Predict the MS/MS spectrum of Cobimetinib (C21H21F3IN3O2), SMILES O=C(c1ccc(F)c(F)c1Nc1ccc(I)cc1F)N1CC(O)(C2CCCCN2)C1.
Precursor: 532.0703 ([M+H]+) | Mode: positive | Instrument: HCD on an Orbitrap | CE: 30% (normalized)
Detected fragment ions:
375.945:5|249.039:100|157.133:7|140.107:15|139.122:9|137.107:3|126.091:3|122.096:16|112.112:10|110.096:7|98.096:2|95.085:4|84.080:94|56.049:3
